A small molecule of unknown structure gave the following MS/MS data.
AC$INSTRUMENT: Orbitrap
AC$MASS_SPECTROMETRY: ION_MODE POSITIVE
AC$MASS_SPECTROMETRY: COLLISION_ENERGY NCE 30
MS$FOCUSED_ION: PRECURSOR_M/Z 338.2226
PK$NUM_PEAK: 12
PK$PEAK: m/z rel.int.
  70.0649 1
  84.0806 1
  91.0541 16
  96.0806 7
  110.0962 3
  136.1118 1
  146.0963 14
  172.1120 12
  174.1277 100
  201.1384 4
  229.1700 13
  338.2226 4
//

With [M+H]+ as the ion type, we get M = 338.2226 - 1.0073 = 337.2153.
5 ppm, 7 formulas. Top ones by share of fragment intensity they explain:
C21H27N3O -0.3 ppm, 100%
C18H28FN3O2 -3.7 ppm, 100%
C14H24FN9 +4.3 ppm, 100%
Peak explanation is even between C21H27N3O and C14H24FN9. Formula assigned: C21H27N3O (-0.3 ppm, RDBE 10).
The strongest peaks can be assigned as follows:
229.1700 C15H21N2+, loss of C6H7NO
174.1277 C12H16N+, loss of C9H12N2O
172.1120 C12H14N+, loss of C9H14N2O
146.0963 C10H12N+, loss of C11H16N2O
91.0541 C7H7+, loss of C14H21N3O; benzyl/tropylium
Thus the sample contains 4-{[1-(1-benzylpiperidin-4-yl)azetidin-3-yl]oxy}-2-methylpyridine (C21H27N3O), drawn as Cc1cc(OC2CN(C3CCN(Cc4ccccc4)CC3)C2)ccn1.
